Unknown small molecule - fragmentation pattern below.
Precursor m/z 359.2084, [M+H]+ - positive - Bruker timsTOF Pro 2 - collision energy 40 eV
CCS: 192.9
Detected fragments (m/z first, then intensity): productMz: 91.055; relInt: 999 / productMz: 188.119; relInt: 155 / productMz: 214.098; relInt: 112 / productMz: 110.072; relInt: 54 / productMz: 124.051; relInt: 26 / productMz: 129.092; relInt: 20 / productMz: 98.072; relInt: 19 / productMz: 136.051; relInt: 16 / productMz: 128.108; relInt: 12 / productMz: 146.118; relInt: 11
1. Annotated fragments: 214.098 C12H12N3O+, 188.119 C11H14N3+, 91.055 C7H7+
2. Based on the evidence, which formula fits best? C19H26N4O3
3. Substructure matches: alcohol, urea, benzene ring, pyrazole
4. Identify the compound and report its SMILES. Cc1cc(NC(=O)NCC2(CO)CCOCC2)n(Cc2ccccc2)n1
